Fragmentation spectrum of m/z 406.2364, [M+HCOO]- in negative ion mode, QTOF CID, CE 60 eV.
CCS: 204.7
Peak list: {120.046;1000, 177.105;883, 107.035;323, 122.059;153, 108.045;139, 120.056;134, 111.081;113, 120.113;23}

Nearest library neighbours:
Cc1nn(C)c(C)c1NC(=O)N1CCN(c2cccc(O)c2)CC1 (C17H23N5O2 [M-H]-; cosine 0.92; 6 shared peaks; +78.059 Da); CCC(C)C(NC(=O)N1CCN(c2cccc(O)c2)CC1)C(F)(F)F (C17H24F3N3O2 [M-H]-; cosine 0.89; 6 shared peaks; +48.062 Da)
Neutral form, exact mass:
361.2365
Candidate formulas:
C20H31N3O3 (+4.6 ppm), C25H31NO (-6.6 ppm), C22H32FNO2 (-9.7 ppm); 21 CHNOPSFCl formulas within 10 ppm
Formula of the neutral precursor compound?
C20H31N3O3
Calculated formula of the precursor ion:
C21H32N3O5-
Determine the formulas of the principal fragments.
177.105 C10H13N2O-, 120.056 C6H6N3-, 120.046 C7H6NO-, 111.081 C7H11O-, 108.045 C6H6NO-
Double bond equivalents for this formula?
7
Give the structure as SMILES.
CC1CCCCC1OCCNC(=O)N1CCN(c2cccc(O)c2)CC1
